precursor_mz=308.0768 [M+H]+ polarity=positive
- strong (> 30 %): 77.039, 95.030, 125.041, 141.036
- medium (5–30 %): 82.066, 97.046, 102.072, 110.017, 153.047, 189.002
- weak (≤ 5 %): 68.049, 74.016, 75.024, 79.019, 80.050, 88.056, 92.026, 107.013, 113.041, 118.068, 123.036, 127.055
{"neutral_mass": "307.0690", "formula": "C12H15F2NO4S", "fragments": "153.047 C4H11NO3S+; 102.072 C5H9FN+; 88.056 C4H7FN+; 82.066 C5H8N+; 77.039 C6H5+", "smiles": "C(O)C1CC(F)CN1S(=O)(=O)c1ccc(OC)c(F)c1", "instrument": "Bruker timsTOF Pro 2", "collision_energy": "40 eV", "ccs": "160.3"}
